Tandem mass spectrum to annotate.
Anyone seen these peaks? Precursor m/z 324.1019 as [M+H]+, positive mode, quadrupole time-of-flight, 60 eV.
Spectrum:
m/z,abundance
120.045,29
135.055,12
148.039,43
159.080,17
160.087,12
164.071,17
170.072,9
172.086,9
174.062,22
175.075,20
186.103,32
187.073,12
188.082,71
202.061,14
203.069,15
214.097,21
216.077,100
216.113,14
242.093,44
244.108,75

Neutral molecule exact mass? 323.0940
Formula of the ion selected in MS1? C14H18N3O4S+
Which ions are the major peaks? 244.108 C13H14N3O2+; 242.093 C13H12N3O2+; 216.113 C12H14N3O+; 216.077 C11H10N3O2+; 214.097 C12H12N3O+; 202.061 C10H8N3O2+; 188.082 C10H10N3O+; 186.103 C11H12N3+
Which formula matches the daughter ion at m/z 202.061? C10H8N3O2+
Interpret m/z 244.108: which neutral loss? CH4O2S
Formula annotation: C14H17N3O4S
How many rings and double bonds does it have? 8
List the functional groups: sulfone, methoxy, benzene ring
Name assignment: 3-(3,4-dimethoxyphenyl)-5H,6H,8H,9H-7lambda6-[1,2,4]triazolo[4,3-d][1,4]thiazepine-7,7-dione
Structure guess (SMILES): COc1ccc(-c2nnc3n2CCS(=O)(=O)CC3)cc1OC
